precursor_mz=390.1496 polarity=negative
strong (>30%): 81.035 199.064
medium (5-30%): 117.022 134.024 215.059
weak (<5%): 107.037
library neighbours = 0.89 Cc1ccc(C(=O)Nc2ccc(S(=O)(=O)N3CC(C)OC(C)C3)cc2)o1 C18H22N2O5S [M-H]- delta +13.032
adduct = [M-H]-
formula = C19H25N3O4S
name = 5-methyl-N-{4-[methyl(1-methylpiperidin-4-yl)sulfamoyl]phenyl}furan-2-carboxamide
smiles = Cc1ccc(C(=O)Nc2ccc(S(=O)(=O)N(C)C3CCN(C)CC3)cc2)o1
instrument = Bruker timsTOF Pro 2
collision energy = 60 eV
ccs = 202.8
